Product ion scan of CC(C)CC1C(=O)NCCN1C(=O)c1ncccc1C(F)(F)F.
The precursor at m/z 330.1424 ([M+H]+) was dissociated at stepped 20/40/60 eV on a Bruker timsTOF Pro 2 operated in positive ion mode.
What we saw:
m/z | abundance | assignment
--- | --- | ---
302.1478 | 100 | C14H19F3N3O+
217.0590 | 98 | C9H8F3N2O+
173.0327 | 80 | C7H4F3N2+
153.0262 | 41 | C7H3F2N2+
146.0215 | 37 | C6H3F3N+
330.1425 | 25 | C15H19F3N3O2+
174.0165 | 10 | C7H3F3NO+
112.1124 | 5 | C7H14N+
CCS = 166.8
